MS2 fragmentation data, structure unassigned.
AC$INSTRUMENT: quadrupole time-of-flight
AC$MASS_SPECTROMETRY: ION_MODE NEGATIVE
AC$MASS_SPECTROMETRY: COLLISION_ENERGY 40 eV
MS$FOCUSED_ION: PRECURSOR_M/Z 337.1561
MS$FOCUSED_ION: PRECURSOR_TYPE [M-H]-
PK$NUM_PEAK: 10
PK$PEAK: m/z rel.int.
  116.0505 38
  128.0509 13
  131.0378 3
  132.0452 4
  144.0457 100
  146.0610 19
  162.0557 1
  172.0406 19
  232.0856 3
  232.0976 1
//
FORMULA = C20H22N2O3
SMILES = Cc1ccc(CN(CCO)C(=O)CC2C(=O)Nc3ccccc32)cc1
